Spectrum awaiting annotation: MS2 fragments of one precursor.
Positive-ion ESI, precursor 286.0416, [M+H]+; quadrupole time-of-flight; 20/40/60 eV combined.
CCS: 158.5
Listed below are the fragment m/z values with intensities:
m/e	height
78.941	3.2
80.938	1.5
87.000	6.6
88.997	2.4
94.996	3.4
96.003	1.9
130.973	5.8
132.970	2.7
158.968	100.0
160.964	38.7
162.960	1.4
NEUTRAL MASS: 285.0339
PRECURSOR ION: C11H13ClN3O2S+
FRAGMENTS: 158.968 C6H4ClOS+; 130.973 C5H4ClS+; 94.996 C5H3S+
FORMULA: C11H12ClN3O2S
NAME: 3-chloro-N,4-dimethyl-N-[(3-methyl-1,2,4-oxadiazol-5-yl)methyl]thiophene-2-carboxamide
SMILES: Cc1noc(CN(C)C(=O)c2scc(C)c2Cl)n1
